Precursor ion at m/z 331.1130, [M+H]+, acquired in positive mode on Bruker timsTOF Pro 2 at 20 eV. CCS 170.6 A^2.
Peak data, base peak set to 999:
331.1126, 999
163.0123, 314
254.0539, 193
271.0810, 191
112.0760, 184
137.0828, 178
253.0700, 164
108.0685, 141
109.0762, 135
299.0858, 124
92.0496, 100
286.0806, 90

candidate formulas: C12H13F3N6O2 (+1.6 ppm), C9H15ClN10O2 (-3.3 ppm), C19H19FO2S (-9.9 ppm); 74 CHNOPSFCl formulas within 10 ppm
formula: C12H13F3N6O2
rdbe: 8
smiles: COC1CN(C(=O)c2cc(C(F)(F)F)n[nH]2)CC1c1c[nH]nn1
